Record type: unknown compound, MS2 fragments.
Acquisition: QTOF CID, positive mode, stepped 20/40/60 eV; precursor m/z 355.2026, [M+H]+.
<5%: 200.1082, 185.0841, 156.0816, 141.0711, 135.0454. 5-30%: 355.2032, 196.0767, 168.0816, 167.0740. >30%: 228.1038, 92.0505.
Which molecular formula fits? C21H26N2O3
Exam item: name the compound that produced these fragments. 4-[(2-methoxy-4-{[3-(oxolan-3-yl)azetidin-1-yl]methyl}phenoxy)methyl]pyridine
Any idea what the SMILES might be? COc1cc(CN2CC(C3CCOC3)C2)ccc1OCc1ccncc1
